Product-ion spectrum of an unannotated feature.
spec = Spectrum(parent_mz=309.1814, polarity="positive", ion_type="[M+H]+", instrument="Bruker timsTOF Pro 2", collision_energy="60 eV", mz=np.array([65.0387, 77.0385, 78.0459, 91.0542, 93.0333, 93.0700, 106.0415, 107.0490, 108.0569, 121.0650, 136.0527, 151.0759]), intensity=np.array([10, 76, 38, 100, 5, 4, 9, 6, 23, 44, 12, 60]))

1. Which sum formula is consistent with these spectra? C16H24N2O4
2. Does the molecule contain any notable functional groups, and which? amide; methoxy; tertiary amine; benzene ring; pyrrolidine
3. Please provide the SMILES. COCC1(C(N)=O)CCCN1Cc1cc(OC)cc(OC)c1
